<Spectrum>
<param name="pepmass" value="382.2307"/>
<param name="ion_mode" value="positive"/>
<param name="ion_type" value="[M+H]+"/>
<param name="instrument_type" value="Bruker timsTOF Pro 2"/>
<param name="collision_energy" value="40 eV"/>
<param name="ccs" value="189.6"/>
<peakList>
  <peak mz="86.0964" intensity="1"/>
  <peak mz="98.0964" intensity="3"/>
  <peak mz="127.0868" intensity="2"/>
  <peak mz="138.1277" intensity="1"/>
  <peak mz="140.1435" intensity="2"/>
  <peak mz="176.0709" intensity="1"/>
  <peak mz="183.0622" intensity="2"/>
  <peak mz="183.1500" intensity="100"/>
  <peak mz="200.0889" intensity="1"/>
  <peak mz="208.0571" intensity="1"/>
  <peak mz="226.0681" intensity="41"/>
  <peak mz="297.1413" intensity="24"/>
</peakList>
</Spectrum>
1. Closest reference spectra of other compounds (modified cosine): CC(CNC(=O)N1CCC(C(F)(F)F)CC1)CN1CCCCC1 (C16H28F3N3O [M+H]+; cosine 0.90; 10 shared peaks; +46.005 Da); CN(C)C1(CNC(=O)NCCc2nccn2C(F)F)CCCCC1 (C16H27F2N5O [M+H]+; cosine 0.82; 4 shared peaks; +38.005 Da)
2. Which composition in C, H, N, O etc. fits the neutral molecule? C20H29F2N3O2
3. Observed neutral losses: C5H11N (piperidine) to 297.1413
4. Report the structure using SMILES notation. CC(CNC(=O)N1CCc2ccc(OC(F)F)cc2C1)CN1CCCCC1
5. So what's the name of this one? 7-(difluoromethoxy)-N-[2-methyl-3-(piperidin-1-yl)propyl]-1,2,3,4-tetrahydroisoquinoline-2-carboxamide
